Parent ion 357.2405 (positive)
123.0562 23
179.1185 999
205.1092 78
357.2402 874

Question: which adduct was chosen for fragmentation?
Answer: [M+H]+
Question: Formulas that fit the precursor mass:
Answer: C19H28N6O (+2.1 ppm), C14H28F4N6 (+5.8 ppm), C12H33N6O4P (+8.8 ppm); 26 CHNOPSFCl formulas within 10 ppm
Question: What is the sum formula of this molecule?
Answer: C19H28N6O
Question: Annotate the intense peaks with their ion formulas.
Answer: 205.1092 C10H13N4O+; 179.1185 C10H15N2O+
Question: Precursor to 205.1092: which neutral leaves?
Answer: C9H16N2
Question: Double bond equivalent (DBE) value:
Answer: 9
Question: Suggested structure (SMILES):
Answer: CCc1c(C(=O)N2CCCC(c3ccnc(N)n3)C2)cnn1CC(C)C
Question: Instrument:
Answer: Bruker timsTOF Pro 2
Question: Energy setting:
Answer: 20 eV
Question: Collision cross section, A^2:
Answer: 187.4
